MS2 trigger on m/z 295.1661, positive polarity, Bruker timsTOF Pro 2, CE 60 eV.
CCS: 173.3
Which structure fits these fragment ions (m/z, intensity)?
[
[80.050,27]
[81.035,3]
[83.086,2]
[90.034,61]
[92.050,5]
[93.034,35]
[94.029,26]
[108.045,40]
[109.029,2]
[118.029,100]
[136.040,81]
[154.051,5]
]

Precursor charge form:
[M+H]+
Determine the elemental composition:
C15H22N2O4
Annotation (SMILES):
CC(C)(C)C(CNC(=O)c1ccc(C(=O)O)c(C)n1)OC
